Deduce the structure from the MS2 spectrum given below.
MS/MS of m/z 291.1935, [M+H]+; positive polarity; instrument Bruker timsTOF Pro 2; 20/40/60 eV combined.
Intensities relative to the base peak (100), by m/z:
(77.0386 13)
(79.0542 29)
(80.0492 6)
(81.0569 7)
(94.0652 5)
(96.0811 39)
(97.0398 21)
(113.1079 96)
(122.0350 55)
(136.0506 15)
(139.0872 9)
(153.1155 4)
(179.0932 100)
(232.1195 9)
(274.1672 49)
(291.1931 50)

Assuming [M+H]+, what neutral mass results? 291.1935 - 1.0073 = 290.1862 Da.
Got 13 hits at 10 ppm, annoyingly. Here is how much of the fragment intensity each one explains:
C11H23FN6O2 -1.5 ppm, 58%
C14H22N6O +2.5 ppm, 100%
C12H27N4O2P -3.2 ppm, 58%
C14H30N2S2 +4.1 ppm, 66%
C13H26N2O5 +7.1 ppm, 67%
The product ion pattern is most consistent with C14H22N6O (mass error +2.5 ppm, RDBE 7).
Product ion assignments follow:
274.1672 C14H20N5O+, loss of ammonia (H3N)
232.1195 C11H14N5O+, loss of C3H9N
179.0932 C8H11N4O+, loss of C6H12N2
136.0506 C6H6N3O+, loss of C8H17N3
122.0350 C5H4N3O+, loss of C9H19N3
113.1079 C6H13N2+, loss of C8H10N4O
96.0811 C6H10N+, loss of C8H13N5O
79.0542 C6H7+, loss of C8H16N6O
77.0386 C6H5+, loss of C8H18N6O
Formula C14H22N6O - structure CN1CCn2nc(NC(=O)N3CC4CCC4(N)C3)cc2C1.
